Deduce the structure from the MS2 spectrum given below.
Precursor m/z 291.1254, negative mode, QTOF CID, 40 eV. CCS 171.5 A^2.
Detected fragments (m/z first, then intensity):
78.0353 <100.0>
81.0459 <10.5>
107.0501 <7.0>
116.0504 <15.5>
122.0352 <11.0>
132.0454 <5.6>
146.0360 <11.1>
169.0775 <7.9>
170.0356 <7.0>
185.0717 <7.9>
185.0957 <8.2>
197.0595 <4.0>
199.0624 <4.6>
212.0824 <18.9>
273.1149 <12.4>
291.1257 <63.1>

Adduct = [M-H]-
Neutral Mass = 292.1324
Precursor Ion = C17H15N4O-
Fragments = 273.1149 C17H13N4-; 212.0824 C12H10N3O-; 78.0353 C5H4N-
Neutral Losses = H2O (water) to 273.1149
Formula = C17H16N4O
Rdbe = 12
Groups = amide; benzene ring; pyridine; pyrazole
Smiles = Cc1cc(NC(=O)c2cccnc2)n(-c2ccccc2C)n1
